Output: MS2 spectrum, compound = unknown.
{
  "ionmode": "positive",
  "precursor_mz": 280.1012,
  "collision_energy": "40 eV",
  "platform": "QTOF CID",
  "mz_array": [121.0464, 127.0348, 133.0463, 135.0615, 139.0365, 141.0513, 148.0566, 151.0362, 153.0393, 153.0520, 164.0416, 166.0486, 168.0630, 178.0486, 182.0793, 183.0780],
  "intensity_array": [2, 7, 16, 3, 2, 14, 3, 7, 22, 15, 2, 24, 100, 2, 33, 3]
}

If [M+H]+ is correct, the neutral compound is 280.1012 - 1.0073 = 279.0939 Da.
Of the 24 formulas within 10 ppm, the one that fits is C12H11F2N5O (+2.7 ppm, RDBE 9).
Key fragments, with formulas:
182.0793 C10H10F2N+, loss of C2H2N4O
168.0630 C9H8F2N+, loss of C3H4N4O
166.0486 C9H6F2N+, loss of C3H6N4O
153.0520 C9H7F2+, loss of C3H5N5O
153.0393 C8H5F2N+, loss of C4H7N4O
151.0362 C9H5F2+, loss of C3H7N5O
141.0513 C8H7F2+, loss of C4H5N5O
Possible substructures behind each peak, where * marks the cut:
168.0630 *N1CCc2c(F)ccc(F)c2C1
166.0486 *N1CCc2c(F)ccc(F)c2C1
153.0520 *CCc1c(F)ccc(F)c1C*
151.0362 *CCc1c(F)ccc(F)c1C*
Output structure O=C(Cn1cnnn1)N1CCc2c(F)ccc(F)c2C1, formula C12H11F2N5O.
